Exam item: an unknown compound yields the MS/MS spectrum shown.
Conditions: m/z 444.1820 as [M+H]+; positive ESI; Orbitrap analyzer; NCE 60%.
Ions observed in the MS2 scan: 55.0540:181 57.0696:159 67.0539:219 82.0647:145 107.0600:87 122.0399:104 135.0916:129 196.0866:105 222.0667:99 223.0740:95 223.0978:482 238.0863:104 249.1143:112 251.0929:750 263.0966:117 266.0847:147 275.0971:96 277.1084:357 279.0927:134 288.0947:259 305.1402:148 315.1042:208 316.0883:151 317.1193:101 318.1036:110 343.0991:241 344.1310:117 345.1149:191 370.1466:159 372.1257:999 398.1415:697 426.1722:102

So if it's [M+H]+, the molecule itself is 444.1820 - 1.0073 = 443.1747 Da.
A 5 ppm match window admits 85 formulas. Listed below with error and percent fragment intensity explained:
C20H23ClFN9 -0.4 ppm, 91%
C17H26FN7O4S -0.9 ppm, 91%
C20H25N7O3S +1.7 ppm, 90%
C25H22FN5O2 -2.3 ppm, 100%
Alternative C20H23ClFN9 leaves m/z 370.1466 unexplained; C25H22FN5O2 annotates it as C22H17FN5+.
The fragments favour C25H22FN5O2 (-2.3 ppm; RDBE 17).
Fragment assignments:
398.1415 C23H17FN5O+, loss of C2H6O
372.1257 C21H15FN5O+, loss of C4H8O
345.1149 C20H14FN4O+, loss of C5H9NO
343.0991 C20H12FN4O+, loss of C5H11NO
315.1042 C19H12FN4+, loss of C6H11NO2
277.1084 C16H13N4O+, loss of C9H10FNO
251.0929 C14H11N4O+, loss of C11H12FNO
223.0978 C13H11N4+, loss of C12H12FNO2
67.0539 C5H7+, loss of C20H16FN5O2
Taken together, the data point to O=C1Cc2cc(-c3c(-c4ccc(F)cc4)nn4c(N5CCC(O)CC5)nccc34)ccc2N1 (C25H22FN5O2).
